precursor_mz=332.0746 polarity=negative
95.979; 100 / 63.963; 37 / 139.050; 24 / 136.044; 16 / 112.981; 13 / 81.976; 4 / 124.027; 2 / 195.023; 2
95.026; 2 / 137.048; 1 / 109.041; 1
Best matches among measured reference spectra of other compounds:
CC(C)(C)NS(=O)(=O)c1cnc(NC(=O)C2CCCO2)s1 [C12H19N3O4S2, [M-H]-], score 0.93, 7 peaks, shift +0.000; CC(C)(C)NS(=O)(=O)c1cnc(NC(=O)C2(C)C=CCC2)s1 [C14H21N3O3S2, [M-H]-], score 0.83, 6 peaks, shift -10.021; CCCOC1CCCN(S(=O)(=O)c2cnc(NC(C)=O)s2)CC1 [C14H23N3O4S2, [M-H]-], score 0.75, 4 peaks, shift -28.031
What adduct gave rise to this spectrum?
[M-H]-
Which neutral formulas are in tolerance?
C10H13F2N7O2S (-0.2 ppm), C12H19N3O4S2 (+0.5 ppm), C11H22F2NO2PS2 (+6.3 ppm), C11H22Cl2FN3OS (-7.8 ppm), C15H21ClFNS2 (+9.2 ppm); 77 CHNOPSFCl formulas within 10 ppm
Identify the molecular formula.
C12H19N3O4S2
Rings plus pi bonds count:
5
Which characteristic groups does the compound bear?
amide; methoxy; sulfonamide; thiazole
Enter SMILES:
COC1CC1C(=O)Nc1ncc(S(=O)(=O)NC(C)(C)C)s1
Instrument:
Bruker timsTOF Pro 2
Which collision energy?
60 eV
Collision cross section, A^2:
179.7
